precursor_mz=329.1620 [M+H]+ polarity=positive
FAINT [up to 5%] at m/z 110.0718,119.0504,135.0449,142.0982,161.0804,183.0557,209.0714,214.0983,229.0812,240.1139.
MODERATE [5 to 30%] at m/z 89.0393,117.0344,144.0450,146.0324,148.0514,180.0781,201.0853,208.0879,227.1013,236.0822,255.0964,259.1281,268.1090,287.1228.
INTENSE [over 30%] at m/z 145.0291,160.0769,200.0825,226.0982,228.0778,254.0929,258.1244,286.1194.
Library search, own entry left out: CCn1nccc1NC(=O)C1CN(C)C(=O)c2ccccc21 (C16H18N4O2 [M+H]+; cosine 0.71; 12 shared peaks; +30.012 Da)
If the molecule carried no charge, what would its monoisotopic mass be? 328.1535
Formula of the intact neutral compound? C17H20N4O3
Label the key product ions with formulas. 286.1194 C15H16N3O3+, 226.0982 C13H12N3O+, 200.0825 C11H10N3O+
Annotation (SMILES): COCCn1ccc(NC(=O)C2CN(C)C(=O)c3ccccc32)n1
MS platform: Bruker timsTOF Pro 2
CE: 40 eV
Collision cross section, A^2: 175.8
